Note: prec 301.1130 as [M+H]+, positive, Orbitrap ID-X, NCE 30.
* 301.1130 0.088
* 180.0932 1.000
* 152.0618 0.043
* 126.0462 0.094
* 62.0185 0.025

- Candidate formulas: C12H17FN4O2S (+0.3 ppm), C12H14F6N2 (-1.3 ppm), C7H18ClFN8S (+3.2 ppm); 21 CHNOPSFCl formulas within 5 ppm
- What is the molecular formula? C12H17FN4O2S
- What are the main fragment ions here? 180.0932 C9H11FN3+, 152.0618 C7H7FN3+, 126.0462 C5H5FN3+
- What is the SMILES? O=S(=O)(NC1CCCN(c2ncc(F)cn2)C1)C1CC1
